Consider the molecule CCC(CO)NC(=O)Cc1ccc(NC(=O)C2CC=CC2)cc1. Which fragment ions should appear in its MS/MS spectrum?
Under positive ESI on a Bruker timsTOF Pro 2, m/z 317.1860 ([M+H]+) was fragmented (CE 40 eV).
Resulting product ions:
above 30% of base peak: 90.093; 106.066. 5-30%: 67.055. below 5%: 77.038; 107.075; 228.101.
